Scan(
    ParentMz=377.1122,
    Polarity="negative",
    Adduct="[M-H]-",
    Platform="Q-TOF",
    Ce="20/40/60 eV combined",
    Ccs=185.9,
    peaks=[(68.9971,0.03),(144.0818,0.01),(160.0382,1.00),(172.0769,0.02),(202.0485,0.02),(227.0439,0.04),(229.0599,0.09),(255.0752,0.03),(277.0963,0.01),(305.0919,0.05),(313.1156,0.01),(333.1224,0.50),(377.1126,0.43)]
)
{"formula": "C19H17F3N2O3", "smiles": "Cc1nc(C(F)(F)F)ccc1C(=O)N1C(C(=O)O)CCC1c1ccccc1"}
